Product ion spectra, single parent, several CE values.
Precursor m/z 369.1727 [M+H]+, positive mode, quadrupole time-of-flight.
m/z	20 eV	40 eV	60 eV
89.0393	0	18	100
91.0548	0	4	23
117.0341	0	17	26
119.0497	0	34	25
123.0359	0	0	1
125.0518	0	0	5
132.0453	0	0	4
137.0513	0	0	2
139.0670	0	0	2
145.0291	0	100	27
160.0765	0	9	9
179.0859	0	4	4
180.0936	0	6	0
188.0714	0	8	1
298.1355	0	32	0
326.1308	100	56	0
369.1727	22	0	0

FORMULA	C20H21FN4O2
SMILES	CN1CC(C(=O)N2CCN(c3cncc(F)c3)CC2)c2ccccc2C1=O
NAME	4-[4-(5-fluoropyridin-3-yl)piperazine-1-carbonyl]-2-methyl-1,2,3,4-tetrahydroisoquinolin-1-one
